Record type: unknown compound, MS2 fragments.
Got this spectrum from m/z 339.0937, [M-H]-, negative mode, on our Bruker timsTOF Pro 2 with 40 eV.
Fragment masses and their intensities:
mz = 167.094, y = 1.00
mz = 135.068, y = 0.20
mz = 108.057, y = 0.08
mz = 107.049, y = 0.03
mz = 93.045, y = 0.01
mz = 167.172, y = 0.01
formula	C14H17FN4O3S
rdbe	8
groups	methoxy, sulfonamide, benzene ring, pyrrolidine, aryl fluoride
smiles	COC1CN(S(=O)(=O)Cc2ccc(F)cc2)CC1c1c[nH]nn1
